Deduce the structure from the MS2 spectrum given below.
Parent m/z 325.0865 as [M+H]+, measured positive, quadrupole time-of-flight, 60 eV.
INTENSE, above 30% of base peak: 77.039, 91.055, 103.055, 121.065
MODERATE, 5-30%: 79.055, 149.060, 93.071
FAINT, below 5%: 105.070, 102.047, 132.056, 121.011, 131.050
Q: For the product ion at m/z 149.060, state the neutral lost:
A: C5H8N2O3S
Q: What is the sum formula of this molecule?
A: C14H16N2O5S
Q: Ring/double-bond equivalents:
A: 8
Q: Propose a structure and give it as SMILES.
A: CCc1oncc1NS(=O)(=O)c1cc(C(=O)O)cc(C)c1C
